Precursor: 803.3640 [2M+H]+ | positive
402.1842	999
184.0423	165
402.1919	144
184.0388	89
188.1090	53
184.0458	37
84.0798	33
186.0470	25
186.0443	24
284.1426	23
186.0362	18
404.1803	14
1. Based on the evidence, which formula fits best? C21H27N3O3S
2. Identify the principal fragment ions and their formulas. 184.0423 C8H10NO2S+, 84.0798 C5H10N+
3. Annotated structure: CN(C)c1ccc(S(=O)(=O)NCC2CCN(C(=O)Cc3ccccc3)C2)cc1
4. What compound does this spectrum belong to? 4-(dimethylamino)-N-{[1-(2-phenylacetyl)pyrrolidin-3-yl]methyl}benzene-1-sulfonamide
5. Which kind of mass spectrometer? Bruker timsTOF Pro 2
6. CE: 40 eV
7. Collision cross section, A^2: 287.4
